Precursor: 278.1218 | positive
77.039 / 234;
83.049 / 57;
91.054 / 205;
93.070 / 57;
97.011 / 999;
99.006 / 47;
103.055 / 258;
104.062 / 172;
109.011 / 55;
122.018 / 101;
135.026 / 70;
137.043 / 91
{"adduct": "[M+H-H2O]+", "formula": "C15H21NO3S", "rdbe": "6", "smiles": "CC(C)(CC(=O)O)CC(=O)N1CCCC1c1cccs1", "instrument": "Bruker timsTOF Pro 2", "collision_energy": "60 eV", "ccs": "159.8"}
